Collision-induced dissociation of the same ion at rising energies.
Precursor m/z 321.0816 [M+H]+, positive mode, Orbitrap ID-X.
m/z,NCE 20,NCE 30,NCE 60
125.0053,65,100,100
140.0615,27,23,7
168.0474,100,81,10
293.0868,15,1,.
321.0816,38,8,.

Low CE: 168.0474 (C8H10NOS+) most intense. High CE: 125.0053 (C6H5OS+) most intense.
1. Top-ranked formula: C14H13FN4O2S
2. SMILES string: Cc1csc(C(=O)N2CCN(c3ncc(F)cn3)C(=O)C2)c1
